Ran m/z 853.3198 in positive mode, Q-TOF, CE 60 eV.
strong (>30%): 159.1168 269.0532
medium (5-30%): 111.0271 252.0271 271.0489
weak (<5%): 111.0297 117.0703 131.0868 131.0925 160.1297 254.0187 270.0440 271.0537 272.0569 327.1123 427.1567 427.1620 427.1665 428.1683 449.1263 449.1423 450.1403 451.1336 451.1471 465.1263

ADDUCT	[2M+H]+
FORMULA	C22H26N4OS2
SMILES	CC(NC(=O)CSc1nncn1CCc1cccs1)c1ccc2c(c1)CCCC2
